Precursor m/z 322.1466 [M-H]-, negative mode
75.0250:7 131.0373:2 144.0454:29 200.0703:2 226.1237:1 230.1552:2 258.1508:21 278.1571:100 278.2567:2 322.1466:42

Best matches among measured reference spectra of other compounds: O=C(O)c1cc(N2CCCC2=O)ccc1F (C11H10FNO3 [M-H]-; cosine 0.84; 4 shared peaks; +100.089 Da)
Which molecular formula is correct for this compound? C17H22FNO4
Looking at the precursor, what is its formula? C17H21FNO4-
Fragmentation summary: 278.1571 C16H21FNO2-; 144.0454 C9H6NO-
Which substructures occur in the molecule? carboxylic acid, amide, methoxy, benzene ring, pyrrolidine, aryl fluoride
Name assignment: 3-fluoro-4-[2-(methoxymethyl)-2-propylpyrrolidine-1-carbonyl]benzoic acid
Output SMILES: CCCC1(COC)CCCN1C(=O)c1ccc(C(=O)O)cc1F
MS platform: Bruker timsTOF Pro 2
Energy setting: 20/40/60 eV combined
CCS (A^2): 185.3
